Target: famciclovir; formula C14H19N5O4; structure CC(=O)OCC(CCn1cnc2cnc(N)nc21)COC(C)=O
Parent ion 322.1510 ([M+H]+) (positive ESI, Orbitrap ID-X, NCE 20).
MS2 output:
mzs = { 67.0542, 85.0647, 136.0618, 145.0859, 187.0965, 202.1089, 220.1199, 262.1302, 280.1410, 322.1512 };
intensities = { 21, 56, 296, 116, 33, 121, 28, 288, 272, 1000 };
ion = ["C5H7+", "C5H9O+", "C5H6N5+", "C7H13O3+", "C9H15O4+", "C10H12N5+", "C10H14N5O+", "C12H16N5O2+", "C12H18N5O3+", "C14H20N5O4+"]
